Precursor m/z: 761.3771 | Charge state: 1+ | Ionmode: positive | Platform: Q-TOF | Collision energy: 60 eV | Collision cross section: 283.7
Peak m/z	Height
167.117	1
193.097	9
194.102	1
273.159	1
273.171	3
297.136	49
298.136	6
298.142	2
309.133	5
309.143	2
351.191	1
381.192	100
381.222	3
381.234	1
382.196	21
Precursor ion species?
[2M+H]+
What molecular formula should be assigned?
C21H24N4O3
Interpreted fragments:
381.192 C21H25N4O3+; 297.136 C16H17N4O2+; 193.097 C10H13N2O2+
Connectivity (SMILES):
O1CCC(n2ncc(C(=O)Nc3cccc(-c4nc(C)c(C)o4)c3)c2C)CC1
